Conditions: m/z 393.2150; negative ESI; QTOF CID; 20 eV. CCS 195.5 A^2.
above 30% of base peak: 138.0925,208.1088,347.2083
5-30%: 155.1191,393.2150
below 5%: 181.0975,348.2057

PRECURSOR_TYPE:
[M+HCOO]-
Product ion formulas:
347.2083 C18H27N4O3-, 208.1088 C10H14N3O2-, 155.1191 C8H15N2O-, 138.0925 C8H12NO-
So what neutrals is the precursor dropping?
CH2O2 (formic acid from the adduct) to 347.2083
Formula:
C18H28N4O3
What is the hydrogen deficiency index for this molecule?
7
Annotation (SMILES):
COc1c(C)cnc(CNC(=O)NCCC(=O)NC2CCCC2)c1C
